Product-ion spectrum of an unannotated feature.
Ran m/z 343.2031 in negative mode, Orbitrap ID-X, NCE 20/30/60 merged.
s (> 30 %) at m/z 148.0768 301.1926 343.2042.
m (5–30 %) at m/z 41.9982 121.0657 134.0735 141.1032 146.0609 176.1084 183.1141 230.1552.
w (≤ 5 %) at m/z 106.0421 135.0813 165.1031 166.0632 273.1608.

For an [M-H]- ion, the uncharged species has mass 343.2031 + 1.0073 = 344.2104 Da.
5 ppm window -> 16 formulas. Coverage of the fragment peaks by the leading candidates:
C13H28N8OS -0.9 ppm, 91%
C20H28N2O3 +1.1 ppm, 100%
C14H29N6O2P +4.1 ppm, 100%
Equal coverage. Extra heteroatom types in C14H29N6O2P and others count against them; C20H28N2O3 stands (+1.1 ppm, RDBE 8).
My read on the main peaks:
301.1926 C18H25N2O2-, loss of ketene (C2H2O)
230.1552 C15H20NO-, loss of C5H7NO2
148.0768 C9H10NO-, loss of C11H17NO2
146.0609 C9H8NO-, loss of C11H19NO2
141.1032 C7H13N2O-, loss of C13H14O2
Cleaved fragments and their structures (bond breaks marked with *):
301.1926 *NC1(C(=O)NC2CCOc3c(CC)cccc32)CCCCC1
148.0768 *NC1CCOc2c(*)cccc21
146.0609 *NC1CCOc2c(*)cccc21
141.1032 *NC(=O)C1(N*)CCCCC1
Our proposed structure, CCc1cccc2c1OCCC2NC(=O)C1(NC(C)=O)CCCCC1, matches the formula C20H28N2O3.
